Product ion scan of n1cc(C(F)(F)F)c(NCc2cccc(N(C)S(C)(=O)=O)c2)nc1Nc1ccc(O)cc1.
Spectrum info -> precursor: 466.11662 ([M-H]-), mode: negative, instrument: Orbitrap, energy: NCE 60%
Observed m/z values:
63.96173 (9), 78.98515 (11), 118.02891 (7), 132.03188 (34), 133.03967 (54), 160.08684 (9), 180.02522 (13), 206.05820 (5), 221.08170 (17), 254.08301 (5), 298.08060 (5), 298.10840 (9), 299.09198 (11), 312.08881 (4), 313.09613 (5), 325.09503 (8), 326.10269 (100), 327.11041 (19), 328.11838 (6), 346.10886 (45)
